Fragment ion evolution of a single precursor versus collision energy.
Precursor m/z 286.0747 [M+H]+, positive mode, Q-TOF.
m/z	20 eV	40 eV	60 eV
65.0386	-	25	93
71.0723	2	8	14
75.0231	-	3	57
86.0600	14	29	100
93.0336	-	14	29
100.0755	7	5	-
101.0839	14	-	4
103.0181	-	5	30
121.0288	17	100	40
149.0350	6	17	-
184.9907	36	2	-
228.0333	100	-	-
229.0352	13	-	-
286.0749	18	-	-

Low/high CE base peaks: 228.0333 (C9H10NO4S+) / 86.0600 (C4H8NO+).
Formula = C12H15NO5S
Smiles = CC1COCCN1S(=O)(=O)c1ccc(C(=O)O)cc1
Name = 4-[(3-methylmorpholin-4-yl)sulfonyl]benzoic acid
